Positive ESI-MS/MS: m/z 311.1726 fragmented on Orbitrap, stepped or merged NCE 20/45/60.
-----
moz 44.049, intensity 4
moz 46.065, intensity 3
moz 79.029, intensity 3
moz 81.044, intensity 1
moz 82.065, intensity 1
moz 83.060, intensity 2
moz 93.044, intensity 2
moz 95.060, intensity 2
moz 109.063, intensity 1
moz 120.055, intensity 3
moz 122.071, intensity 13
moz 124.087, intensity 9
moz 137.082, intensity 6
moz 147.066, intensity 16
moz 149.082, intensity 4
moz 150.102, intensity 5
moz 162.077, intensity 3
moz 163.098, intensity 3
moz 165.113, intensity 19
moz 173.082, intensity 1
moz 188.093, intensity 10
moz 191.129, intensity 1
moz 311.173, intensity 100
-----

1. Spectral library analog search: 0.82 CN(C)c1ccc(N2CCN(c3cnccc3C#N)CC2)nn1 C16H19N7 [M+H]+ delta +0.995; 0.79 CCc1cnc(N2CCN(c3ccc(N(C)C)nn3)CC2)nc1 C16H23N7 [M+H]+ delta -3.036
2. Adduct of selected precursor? [M+H]+
3. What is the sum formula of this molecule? C15H18N8
4. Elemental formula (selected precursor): C15H19N8+
5. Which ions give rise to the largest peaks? 188.093 C9H10N5+; 165.113 C8H13N4+; 150.102 C8H12N3+; 147.066 C7H7N4+; 137.082 C6H9N4+; 124.087 C6H10N3+; 122.071 C6H8N3+; 44.049 C2H6N+
6. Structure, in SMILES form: CN(C)c1ccc(N2CCN(c3nccnc3C#N)CC2)nn1
